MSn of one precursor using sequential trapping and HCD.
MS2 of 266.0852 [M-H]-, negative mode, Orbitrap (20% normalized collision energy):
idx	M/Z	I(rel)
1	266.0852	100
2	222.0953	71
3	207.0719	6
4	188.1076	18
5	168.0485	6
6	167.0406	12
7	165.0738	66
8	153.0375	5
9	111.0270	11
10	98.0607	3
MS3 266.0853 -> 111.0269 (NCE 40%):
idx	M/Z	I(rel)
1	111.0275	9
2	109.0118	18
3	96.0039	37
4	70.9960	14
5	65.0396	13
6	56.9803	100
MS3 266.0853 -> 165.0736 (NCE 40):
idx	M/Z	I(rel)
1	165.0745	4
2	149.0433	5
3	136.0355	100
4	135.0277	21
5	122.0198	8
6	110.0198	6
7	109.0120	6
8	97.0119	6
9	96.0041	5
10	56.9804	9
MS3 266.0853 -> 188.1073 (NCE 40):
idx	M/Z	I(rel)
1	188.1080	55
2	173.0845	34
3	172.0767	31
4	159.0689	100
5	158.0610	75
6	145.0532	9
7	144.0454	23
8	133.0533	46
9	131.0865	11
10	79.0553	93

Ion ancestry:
C13H16NO3S- -(C7H9NO3)-> C6H7S-
Formula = C13H17NO3S
Smiles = Cc1cc(C(=O)N(CC(=O)O)CC2CC2)c(C)s1
